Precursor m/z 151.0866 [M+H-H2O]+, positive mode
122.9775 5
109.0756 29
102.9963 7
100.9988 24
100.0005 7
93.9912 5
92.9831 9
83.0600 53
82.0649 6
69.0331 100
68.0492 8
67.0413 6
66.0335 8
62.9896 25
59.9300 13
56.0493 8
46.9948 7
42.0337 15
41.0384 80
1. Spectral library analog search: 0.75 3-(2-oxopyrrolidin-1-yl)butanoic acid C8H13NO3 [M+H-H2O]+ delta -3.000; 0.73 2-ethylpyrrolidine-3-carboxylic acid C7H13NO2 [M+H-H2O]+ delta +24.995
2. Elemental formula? C8H12N2O2
3. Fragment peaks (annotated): 109.0756 C6H9N2+; 83.0600 C4H7N2+; 69.0331 C4H5O+; 66.0335 C4H4N+; 41.0384 C3H5+
4. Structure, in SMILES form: Cc1ccn(C(C)CC(=O)O)n1
5. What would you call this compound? 3-(3-methyl-1H-pyrazol-1-yl)butanoic acid
6. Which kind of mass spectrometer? Orbitrap ID-X
7. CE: NCE 60
